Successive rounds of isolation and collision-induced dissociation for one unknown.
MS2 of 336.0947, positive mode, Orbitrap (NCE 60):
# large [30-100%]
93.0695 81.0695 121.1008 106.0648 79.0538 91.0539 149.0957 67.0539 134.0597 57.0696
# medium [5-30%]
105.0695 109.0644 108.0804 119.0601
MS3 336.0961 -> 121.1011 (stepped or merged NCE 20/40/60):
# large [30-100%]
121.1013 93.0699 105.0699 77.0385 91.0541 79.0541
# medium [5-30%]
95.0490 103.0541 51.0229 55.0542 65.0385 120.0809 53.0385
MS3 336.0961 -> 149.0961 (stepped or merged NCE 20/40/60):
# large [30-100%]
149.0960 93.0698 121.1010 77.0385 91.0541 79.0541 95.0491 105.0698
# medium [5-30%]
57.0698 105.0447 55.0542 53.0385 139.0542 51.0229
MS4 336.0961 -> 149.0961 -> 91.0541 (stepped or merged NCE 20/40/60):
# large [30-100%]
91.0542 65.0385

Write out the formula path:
C17H23BrNO+ -(C8H10BrNO)-> C9H13+
C17H23BrNO+ -(C7H10BrN)-> C10H13O+ -(C3H6O)-> C7H7+
{"adduct": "[M+H]+", "formula": "C17H22BrNO", "smiles": "Cc1cccc(NC(=O)C23CCC(C)(C2Br)C3(C)C)c1"}
